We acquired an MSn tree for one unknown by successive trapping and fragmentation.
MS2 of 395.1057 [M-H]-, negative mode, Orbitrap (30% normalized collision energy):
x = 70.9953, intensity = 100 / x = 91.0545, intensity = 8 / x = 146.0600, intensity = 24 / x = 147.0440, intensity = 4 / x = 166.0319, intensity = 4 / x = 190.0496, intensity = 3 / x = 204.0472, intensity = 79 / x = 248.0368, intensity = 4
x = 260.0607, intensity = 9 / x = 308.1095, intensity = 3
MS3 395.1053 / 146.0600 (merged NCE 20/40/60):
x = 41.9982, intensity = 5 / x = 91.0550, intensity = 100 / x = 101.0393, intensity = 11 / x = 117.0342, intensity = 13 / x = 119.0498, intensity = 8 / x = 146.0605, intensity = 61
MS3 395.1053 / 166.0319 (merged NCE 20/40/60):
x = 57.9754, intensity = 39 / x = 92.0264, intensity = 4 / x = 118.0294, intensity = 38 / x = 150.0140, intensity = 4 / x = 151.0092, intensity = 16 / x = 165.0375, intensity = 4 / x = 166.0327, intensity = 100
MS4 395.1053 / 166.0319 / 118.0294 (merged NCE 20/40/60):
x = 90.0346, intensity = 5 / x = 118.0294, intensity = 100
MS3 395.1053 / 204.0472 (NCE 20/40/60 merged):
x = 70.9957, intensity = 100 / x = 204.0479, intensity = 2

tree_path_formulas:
C21H19N2O4S-, minus C12H11NO3S gives C9H8NO-
{"formula": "C21H20N2O4S", "smiles": "COc1cccc(-c2nc(C)c(C(=O)NC(Cc3ccccc3)C(=O)O)s2)c1", "name": "EiM08-12838"}
